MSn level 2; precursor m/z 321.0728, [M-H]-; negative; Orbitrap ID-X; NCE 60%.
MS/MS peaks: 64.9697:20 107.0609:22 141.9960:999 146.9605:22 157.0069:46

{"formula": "C15H18N2O2S2", "smiles": "O=S(=O)(NCC1(c2ccsc2)CCCC1)c1cccnc1"}
